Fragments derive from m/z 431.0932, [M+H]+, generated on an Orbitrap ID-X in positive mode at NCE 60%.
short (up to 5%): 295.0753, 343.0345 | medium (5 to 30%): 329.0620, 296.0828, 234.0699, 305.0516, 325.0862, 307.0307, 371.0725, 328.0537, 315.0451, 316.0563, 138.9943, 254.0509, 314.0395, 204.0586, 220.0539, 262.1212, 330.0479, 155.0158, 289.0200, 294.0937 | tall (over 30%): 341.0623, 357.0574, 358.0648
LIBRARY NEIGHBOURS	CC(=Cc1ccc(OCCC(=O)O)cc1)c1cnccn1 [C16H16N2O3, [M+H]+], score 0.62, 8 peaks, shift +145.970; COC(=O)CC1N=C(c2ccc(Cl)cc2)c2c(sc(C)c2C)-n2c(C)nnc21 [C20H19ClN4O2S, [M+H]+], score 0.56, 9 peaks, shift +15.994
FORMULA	C20H19ClN4O3S
FRAGMENTS	371.0725 C18H16ClN4OS+; 357.0574 C17H14ClN4OS+; 341.0623 C17H14ClN4S+; 329.0620 C16H14ClN4S+; 316.0563 C17H15ClNOS+; 315.0451 C15H12ClN4S+; 314.0395 C17H13ClNOS+; 234.0699 C11H12N3OS+
RDBE	13
GROUPS	ester, alcohol, methoxy, benzene ring, thiophene, aryl chloride
SMILES	COC(=O)CC1N=C(c2ccc(Cl)cc2)c2c(sc(CO)c2C)-n2c(C)nnc21
